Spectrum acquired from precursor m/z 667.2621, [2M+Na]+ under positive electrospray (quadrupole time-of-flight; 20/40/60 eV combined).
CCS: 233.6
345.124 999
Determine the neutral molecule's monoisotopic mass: 322.1351. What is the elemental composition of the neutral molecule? C16H22N2O3S. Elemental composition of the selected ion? C32H44N4NaO6S2+.
